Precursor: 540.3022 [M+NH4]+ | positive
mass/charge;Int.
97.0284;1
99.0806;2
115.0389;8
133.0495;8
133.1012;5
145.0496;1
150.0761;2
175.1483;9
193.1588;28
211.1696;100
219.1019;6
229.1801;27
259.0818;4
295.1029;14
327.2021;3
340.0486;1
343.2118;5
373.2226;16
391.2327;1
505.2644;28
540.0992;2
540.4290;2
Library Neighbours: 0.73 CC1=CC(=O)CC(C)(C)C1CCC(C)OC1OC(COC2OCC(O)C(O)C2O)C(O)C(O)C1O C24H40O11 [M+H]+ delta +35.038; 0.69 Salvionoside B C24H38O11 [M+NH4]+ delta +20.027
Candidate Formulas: C26H45ClF2N2S2 (+0.6 ppm), C24H42O12 (+1.4 ppm), C17H40ClFN8O7 (-1.7 ppm), C33H40ClFO2 (-3.3 ppm); 129 CHNOPSFCl formulas within 5 ppm
Formula: C24H42O12
Class: Organooxygen compounds / Carbohydrates and carbohydrate conjugates
Smiles: CC1CCC2(O1)C(C)(C)CC(OC1OC(COC3OCC(O)(CO)C3O)C(O)C(O)C1O)CC2(C)O
Instrument: Orbitrap ID-X
Collision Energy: NCE 15%
